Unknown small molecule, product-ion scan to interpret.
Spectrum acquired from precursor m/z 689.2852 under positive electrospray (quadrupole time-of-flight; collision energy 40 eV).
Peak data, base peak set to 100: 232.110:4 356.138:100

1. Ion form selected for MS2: [2M+Na]+
2. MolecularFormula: C20H19N3O2
3. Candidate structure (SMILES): c12ccccc1C(c1ccccc1)CN(C(=O)Nc1cc(C)on1)C2
